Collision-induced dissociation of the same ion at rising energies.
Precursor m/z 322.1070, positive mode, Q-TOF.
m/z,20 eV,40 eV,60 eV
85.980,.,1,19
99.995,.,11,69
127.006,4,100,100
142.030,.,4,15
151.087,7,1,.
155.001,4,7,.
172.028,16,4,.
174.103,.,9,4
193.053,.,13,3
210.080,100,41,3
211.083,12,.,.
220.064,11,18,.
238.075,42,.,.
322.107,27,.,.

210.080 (C10H13ClN3+) dominates at low energy and 127.006 (C5H4ClN2+) at high energy.
Adduct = [M+H]+
Fragments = 238.075 C11H13ClN3O+; 220.064 C11H11ClN3+; 210.080 C10H13ClN3+; 172.028 C6H7ClN3O+; 127.006 C5H4ClN2+
Formula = C14H16ClN5O2
Smiles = n1cc(Cl)c(C(=O)NC2CCCC2Oc2cn[nH]c2)nc1C
